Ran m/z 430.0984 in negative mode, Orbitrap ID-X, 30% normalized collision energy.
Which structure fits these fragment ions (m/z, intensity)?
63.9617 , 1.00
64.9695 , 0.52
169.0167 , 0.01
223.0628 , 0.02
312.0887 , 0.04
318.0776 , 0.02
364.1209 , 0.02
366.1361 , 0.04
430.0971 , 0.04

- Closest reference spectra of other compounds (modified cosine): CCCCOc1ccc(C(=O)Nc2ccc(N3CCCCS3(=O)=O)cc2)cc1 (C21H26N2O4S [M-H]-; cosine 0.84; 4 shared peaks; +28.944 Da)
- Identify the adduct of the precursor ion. [M-H]-
- Which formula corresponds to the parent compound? C21H22ClN3O3S
- To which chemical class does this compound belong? Sulfanilides
- Can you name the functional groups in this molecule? amide; aniline nitrogen; sulfonamide; benzene ring; indole; aryl chloride
- Give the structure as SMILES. O=C(NCCc1c[nH]c2ccccc12)c1ccc(Cl)c(N2CCCCS2(=O)=O)c1
